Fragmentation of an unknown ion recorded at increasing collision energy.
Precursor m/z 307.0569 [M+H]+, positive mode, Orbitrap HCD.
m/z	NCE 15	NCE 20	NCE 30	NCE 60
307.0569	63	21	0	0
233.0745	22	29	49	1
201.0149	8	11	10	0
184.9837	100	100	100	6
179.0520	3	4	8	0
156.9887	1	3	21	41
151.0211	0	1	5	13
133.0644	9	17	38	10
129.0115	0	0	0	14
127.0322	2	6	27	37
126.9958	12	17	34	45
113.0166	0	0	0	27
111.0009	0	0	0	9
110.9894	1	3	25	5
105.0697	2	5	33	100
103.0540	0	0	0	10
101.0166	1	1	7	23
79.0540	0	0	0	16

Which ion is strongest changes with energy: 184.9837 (C6H5N2OS2+) at the low end, 105.0697 (C8H9+) at the high end.
FORMULA	C14H14N2O2S2
SMILES	CCOc1ccccc1C1SCC(=O)N1c1nccs1
